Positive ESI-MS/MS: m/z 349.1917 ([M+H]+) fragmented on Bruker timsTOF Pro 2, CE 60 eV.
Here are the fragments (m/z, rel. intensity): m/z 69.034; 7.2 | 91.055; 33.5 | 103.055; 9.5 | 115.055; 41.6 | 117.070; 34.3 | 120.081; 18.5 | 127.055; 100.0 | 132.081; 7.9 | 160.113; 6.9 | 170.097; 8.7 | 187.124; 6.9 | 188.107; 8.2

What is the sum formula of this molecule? C22H24N2O2
Connectivity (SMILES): O=C(NC(CN1CCCC1=O)c1ccccc1)C1CC1c1ccccc1
